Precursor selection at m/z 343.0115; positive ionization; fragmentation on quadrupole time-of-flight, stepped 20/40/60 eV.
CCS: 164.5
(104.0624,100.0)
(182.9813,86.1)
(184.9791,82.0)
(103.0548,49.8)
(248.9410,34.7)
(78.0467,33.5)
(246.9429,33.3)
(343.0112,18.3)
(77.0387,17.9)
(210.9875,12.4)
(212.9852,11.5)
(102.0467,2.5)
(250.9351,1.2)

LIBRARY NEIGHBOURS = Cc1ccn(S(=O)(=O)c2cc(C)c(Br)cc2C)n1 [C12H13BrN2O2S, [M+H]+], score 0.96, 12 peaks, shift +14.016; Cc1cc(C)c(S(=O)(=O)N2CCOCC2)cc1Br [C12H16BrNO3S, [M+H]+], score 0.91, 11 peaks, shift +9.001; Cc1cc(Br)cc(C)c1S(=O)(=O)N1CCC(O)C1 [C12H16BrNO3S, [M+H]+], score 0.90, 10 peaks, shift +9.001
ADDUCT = [M+H]+
FORMULA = C13H15BrN2O2S
FRAGMENTS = 182.9813 C8H8Br+; 104.0624 C8H8+; 103.0548 C8H7+
SMILES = Cc1cc(C)n(S(=O)(=O)c2cc(C)c(Br)cc2C)n1
